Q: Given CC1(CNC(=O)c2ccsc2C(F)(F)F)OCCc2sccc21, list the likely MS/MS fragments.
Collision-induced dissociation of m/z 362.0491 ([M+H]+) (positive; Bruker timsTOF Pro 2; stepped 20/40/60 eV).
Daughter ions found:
Tall, > 30 %: 178.9781 [C6H2F3OS+] 149.0427 111.0271 167.0532 150.9832 [C5H2F3S+] 362.0495 [C15H15F3NO2S2+]. Medium, 5–30 %: 134.0193 175.9984 196.0045 [C6H5F3NOS+] 135.9859 105.0706 125.0427 344.0389 [C15H13F3NOS2+] 155.9921 139.0582 115.0549.
